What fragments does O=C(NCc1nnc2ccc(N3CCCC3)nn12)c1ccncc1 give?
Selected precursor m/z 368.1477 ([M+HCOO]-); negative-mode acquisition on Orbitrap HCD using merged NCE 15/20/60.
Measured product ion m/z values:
| m/z | rel. int. |
|---|---|
| 44.9977 | 96 |
| 61.9877 | 100 |
| 146.0462 | 26 |
| 322.1415 | 61 |
